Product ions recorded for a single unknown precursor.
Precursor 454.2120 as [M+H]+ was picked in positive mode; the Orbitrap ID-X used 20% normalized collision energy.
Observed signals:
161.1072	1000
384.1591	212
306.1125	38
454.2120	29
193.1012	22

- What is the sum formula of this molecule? C28H27N3O3
- Canonical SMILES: CCOc1ccc(N2C(=O)C3C(c4ccccc4)N4CCCN4C3(c3ccccc3)C2=O)cc1
- Identified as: 2-(4-ethoxyphenyl)-3a,9-diphenylperhydro-pyrazolo[1,2-a]pyrrolo[3,4-c]pyrazole-1,3-dione
